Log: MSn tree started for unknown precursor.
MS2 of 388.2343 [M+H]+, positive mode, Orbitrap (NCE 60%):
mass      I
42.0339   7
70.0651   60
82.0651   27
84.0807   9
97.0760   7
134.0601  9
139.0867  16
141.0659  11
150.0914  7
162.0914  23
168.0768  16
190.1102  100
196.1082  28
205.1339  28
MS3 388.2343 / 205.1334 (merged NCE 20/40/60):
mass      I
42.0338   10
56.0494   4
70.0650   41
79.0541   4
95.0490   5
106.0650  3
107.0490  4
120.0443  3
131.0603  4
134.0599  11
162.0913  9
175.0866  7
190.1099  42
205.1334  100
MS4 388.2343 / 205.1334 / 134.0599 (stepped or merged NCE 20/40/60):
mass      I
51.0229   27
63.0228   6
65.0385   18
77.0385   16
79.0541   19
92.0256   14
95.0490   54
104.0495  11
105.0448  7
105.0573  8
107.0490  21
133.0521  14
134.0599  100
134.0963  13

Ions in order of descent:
C20H30N5O3+, minus C8H13N3O2 gives C12H17N2O+, minus C4H9N gives C8H8NO+
Based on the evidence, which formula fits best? C20H29N5O3
Which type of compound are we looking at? Piperazines
Which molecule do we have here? urapidil
Enter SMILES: COc1ccccc1N1CCN(CCCNc2cc(=O)n(C)c(=O)n2C)CC1
